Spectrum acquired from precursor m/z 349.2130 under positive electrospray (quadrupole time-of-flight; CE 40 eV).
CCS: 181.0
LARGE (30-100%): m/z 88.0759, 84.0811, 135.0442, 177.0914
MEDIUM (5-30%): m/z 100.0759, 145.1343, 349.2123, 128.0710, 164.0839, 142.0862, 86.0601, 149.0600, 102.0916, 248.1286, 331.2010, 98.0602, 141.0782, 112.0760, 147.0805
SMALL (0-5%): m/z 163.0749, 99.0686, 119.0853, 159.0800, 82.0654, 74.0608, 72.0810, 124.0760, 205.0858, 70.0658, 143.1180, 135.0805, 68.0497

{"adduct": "[M+H]+", "neutral_mass": "348.2049", "precursor_ion": "C19H29N2O4+", "diagnostic_ions": "100.0759 = methylene-morpholinium", "formula": "C19H28N2O4", "smiles": "CN(C)CC1CN(C(=O)COc2cccc3c2OC(C)(C)C3)CCO1"}
